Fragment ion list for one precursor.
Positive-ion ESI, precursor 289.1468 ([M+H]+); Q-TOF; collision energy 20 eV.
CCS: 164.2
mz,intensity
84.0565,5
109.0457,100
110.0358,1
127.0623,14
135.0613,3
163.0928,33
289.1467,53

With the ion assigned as [M+H]+, the free molecule has mass 289.1468 - 1.0073 = 288.1395.
Accurate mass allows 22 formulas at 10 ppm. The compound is C15H17FN4O (+3.1 ppm, 9 rings plus double bonds).
Which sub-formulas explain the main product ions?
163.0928 C11H12F+, loss of C4H6N4O
135.0613 C9H8F+, loss of C6H10N4O
127.0623 C4H7N4O+, loss of C11H11F
109.0457 C7H6F+, loss of C8H12N4O; fluorobenzyl
84.0565 C3H6N3+, loss of C12H12FNO
Substructure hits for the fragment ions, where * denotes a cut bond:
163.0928 *CC1(c2cccc(F)c2)CCC1
127.0623 *NC(=O)c1ncnn1C
84.0565 *c1ncnn1C
Result: N-{[1-(3-fluorophenyl)cyclobutyl]methyl}-1-methyl-1H-1,2,4-triazole-5-carboxamide | C15H17FN4O | Cn1ncnc1C(=O)NCC1(c2cccc(F)c2)CCC1
